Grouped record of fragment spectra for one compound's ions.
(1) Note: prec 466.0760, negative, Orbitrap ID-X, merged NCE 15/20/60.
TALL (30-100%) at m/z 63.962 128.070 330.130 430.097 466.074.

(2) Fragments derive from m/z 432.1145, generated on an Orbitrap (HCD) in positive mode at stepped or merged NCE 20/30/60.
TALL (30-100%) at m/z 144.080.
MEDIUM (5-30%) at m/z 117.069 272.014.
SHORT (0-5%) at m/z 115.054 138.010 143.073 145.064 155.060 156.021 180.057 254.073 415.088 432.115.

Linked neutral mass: 431.1066 from 466.0760 as [M+Cl]-; 431.1072 from 432.1145 as [M+H]+
Formula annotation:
C21H22ClN3O3S
What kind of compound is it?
Sulfanilides
Structure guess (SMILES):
O=C(NCCc1c[nH]c2ccccc12)c1ccc(Cl)c(N2CCCCS2(=O)=O)c1
